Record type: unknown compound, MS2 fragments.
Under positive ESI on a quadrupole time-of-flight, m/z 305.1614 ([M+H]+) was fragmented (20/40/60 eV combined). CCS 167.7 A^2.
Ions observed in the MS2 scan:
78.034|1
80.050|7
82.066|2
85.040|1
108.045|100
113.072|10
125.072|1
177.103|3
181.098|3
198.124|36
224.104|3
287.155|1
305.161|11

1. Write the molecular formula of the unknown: C15H20N4O3
2. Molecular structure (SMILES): CCn1cc(OC2COCC2NC(=O)c2[nH]ccc2C)cn1
